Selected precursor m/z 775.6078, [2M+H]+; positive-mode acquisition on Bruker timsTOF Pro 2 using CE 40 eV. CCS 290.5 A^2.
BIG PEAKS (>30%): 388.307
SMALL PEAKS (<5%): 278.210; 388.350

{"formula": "C22H37N5O"}
